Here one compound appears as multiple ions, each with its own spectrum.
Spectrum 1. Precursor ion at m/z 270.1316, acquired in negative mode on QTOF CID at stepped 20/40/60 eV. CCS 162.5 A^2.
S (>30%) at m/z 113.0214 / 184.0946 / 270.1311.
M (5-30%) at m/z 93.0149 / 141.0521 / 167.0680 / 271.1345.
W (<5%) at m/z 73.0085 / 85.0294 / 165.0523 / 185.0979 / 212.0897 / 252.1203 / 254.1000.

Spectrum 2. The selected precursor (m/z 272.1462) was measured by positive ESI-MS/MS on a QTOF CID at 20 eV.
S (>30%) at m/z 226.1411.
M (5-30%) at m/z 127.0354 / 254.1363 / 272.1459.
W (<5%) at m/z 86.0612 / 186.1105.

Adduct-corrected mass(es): 271.1389 from 270.1316 as [M-H]-; 271.1389 from 272.1462 as [M+H]+.
- Write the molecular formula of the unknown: C14H19F2NO2
- Fragment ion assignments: from the [M-H]- precursor, 184.0946 C10H12F2N-, 167.0680 C10H9F2-, 141.0521 C8H7F2-, 113.0214 C6H3F2-, 93.0149 C6H2F-
- Elucidated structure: N(C(=O)C(C)(C)O)C(C)CCc1ccc(F)c(F)c1
